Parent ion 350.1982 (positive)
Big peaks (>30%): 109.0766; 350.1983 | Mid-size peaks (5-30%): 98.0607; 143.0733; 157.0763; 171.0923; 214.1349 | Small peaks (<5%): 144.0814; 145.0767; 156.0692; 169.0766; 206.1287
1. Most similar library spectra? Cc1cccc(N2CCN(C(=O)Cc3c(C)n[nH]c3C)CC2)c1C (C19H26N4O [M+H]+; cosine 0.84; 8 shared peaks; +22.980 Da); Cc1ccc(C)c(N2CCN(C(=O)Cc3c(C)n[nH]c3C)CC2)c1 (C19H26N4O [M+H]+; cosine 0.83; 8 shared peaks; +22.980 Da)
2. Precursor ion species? [M+H]+
3. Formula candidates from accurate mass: C14H28ClF4N3 (+0.4 ppm), C20H23N5O (+1.9 ppm), C19H28ClN3O (-3.3 ppm), C15H29FN3O3P (-6.1 ppm), C9H25F2N7O5 (+6.9 ppm); 29 CHNOPSFCl formulas within 10 ppm
4. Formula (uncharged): C20H23N5O
5. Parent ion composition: C20H24N5O+
6. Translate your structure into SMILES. c1ccc2nccc(N3CCN(C(=O)Cn4nc(C)cc4C)CC3)c2c1
7. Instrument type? Bruker timsTOF Pro 2
8. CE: 20/40/60 eV combined
9. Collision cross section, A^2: 180.4
